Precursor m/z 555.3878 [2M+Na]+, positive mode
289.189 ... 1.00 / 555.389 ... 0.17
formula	C15H26N2O2
fragments	289.189 C15H26N2NaO2+
rdbe	4
instrument	Bruker timsTOF Pro 2
collision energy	20 eV
ccs	251.6
